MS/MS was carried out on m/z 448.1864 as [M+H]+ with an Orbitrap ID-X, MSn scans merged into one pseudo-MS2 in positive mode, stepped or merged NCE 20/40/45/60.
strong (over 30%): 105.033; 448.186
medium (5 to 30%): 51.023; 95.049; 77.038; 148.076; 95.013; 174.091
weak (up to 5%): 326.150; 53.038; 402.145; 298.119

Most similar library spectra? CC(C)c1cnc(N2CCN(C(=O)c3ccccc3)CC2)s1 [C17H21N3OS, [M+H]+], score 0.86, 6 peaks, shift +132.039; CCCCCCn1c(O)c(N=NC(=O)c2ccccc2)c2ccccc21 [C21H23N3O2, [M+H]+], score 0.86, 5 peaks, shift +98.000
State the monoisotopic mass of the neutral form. 447.1794
Molecular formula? C25H25N3O5
Connectivity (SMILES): CCOC(=O)c1ccc(N2CCN(C(=O)c3ccccc3)CC2)c(NC(=O)c2ccco2)c1
